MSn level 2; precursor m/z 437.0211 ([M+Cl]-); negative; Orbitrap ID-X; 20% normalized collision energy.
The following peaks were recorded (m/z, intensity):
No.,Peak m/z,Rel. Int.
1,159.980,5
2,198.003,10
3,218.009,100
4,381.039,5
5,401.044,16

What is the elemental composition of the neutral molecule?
C16H16F2N2O4S2
Parent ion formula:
C16H16ClF2N2O4S2-
What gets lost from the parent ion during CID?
ClH (hydrogen chloride) to 401.044
Can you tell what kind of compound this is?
Benzene and substituted derivatives / Benzenesulfonamides
Candidate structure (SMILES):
NC(=O)COc1c(F)cc(SCCNS(=O)(=O)c2ccccc2)cc1F
Name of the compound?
PEPA
